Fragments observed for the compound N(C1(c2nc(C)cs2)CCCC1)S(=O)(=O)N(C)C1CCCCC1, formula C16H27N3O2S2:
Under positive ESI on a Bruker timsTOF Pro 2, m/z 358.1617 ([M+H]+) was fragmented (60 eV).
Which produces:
67.055:8[C5H7+] 73.011:9 83.086:5[C6H11+] 100.022:67[C4H6NS+] 112.022:22[C5H6NS+] 137.030:11[C7H7NS+] 138.038:17[C7H8NS+] 150.038:7[C8H8NS+] 151.045:10[C8H9NS+] 164.054:13[C9H10NS+] 166.069:100[C9H12NS+] 168.066:6
